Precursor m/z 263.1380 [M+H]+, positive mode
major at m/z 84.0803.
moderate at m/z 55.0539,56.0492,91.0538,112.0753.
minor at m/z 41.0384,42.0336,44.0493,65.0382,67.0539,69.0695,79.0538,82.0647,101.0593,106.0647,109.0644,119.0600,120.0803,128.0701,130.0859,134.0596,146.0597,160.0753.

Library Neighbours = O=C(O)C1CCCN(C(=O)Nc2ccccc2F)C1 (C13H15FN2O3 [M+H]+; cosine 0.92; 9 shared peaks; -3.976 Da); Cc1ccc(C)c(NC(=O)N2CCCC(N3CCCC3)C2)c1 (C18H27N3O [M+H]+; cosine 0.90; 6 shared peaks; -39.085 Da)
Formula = C14H18N2O3
Fragments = 112.0753 C6H10NO+, 84.0803 C5H10N+, 56.0492 C3H6N+
Groups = carboxylic acid; urea; benzene ring; piperidine
Smiles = Cc1cccc(NC(=O)N2CCCC(C(=O)O)C2)c1
Instrument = Orbitrap ID-X
Collision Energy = 60% (normalized)
